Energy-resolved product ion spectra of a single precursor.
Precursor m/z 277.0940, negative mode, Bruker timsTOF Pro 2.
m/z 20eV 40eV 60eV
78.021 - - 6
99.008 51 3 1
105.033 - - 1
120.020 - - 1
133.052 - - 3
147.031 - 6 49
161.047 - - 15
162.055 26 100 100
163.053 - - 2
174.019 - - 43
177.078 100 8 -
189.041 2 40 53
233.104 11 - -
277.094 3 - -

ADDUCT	[M-H]-
FRAGMENTS	233.104 C11H13N4O2-, 189.041 C8H5N4O2-, 177.078 C8H9N4O-, 161.047 C7H5N4O-, 99.008 C4H3O3-
FORMULA	C12H14N4O4
SMILES	Cn1c(=O)n(C)c2nc(NC(=O)CCC(=O)O)ccc21
